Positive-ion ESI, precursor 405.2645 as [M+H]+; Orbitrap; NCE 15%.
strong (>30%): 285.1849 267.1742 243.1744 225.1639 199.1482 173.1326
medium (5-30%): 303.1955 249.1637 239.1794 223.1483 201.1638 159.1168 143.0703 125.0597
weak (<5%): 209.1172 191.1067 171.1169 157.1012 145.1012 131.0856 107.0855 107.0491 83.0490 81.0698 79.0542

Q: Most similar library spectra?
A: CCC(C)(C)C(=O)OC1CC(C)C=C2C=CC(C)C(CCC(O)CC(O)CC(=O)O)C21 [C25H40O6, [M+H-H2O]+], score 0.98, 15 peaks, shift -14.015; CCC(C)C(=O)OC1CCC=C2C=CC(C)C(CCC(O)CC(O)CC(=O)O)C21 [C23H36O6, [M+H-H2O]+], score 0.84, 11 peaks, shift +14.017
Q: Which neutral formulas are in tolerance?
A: C15H30F2N10O (0.0 ppm), C17H33F5N4O (-0.6 ppm), C17H34ClFN8 (-1.7 ppm), C24H36O5 (+2.3 ppm), C22H41FOS2 (-2.6 ppm); 20 CHNOPSFCl formulas within 5 ppm
Q: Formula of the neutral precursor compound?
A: C24H36O5
Q: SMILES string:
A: CCC(C)C(=O)OC1CC(C)C=C2C=CC(C)C(CCC3CC(O)CC(=O)O3)C21
Q: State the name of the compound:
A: lovastatin
Q: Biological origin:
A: Aspergillus terreus, Monascus ruber, Monascus purpureus, Monascus pilosus, among others
